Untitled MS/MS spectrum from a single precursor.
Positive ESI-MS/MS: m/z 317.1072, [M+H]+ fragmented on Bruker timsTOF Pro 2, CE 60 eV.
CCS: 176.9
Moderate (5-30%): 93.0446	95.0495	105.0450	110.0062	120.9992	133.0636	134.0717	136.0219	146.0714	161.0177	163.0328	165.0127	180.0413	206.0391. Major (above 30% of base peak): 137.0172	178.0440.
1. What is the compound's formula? C15H16N4O2S
2. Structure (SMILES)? Cc1nc(N)c2c(C)c(C(=O)NCCc3ccco3)sc2n1
